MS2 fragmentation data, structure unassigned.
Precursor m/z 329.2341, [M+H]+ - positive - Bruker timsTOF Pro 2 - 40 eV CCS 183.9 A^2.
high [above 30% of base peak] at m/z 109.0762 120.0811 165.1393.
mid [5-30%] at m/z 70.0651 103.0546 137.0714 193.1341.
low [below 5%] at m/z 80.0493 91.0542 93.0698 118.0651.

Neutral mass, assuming [M+H]+: 329.2341 - 1.0073 = 328.2268 Da.
14 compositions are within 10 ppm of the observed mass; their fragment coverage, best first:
C19H28N4O +1.6 ppm, 100%
C16H29FN4O2 -1.9 ppm, 97%
C17H33N2O2P -3.5 ppm, 97%
Fragment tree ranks C19H28N4O first (+1.6 ppm, RDBE 8).
Fragment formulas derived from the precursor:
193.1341 C11H17N2O+, loss of C8H12N2
165.1393 C10H17N2+, loss of C9H12N2O
137.0714 C7H9N2O+, loss of C12H20N2
120.0811 C8H10N+, loss of C11H19N3O
109.0762 C6H9N2+, loss of C13H20N2O
Explained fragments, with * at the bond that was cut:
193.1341 *C(=O)Cc1c(C)nn(CC(C)C)c1C
165.1393 *Cc1c(C)nn(CC(C)C)c1C
137.0714 *C(=O)Cc1c(C)nn(*)c1C
120.0811 *CCCC(*)c1ccc[nH]1
Formula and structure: C19H28N4O; Cc1nn(CC(C)C)c(C)c1CC(=O)N1CCCC1c1ccc[nH]1
Stereochemical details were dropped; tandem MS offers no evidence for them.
